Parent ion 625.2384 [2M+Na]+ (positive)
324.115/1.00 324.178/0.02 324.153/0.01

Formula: C16H19N3OS
Instrument: Bruker timsTOF Pro 2
Collision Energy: 40 eV
Ccs: 225.4
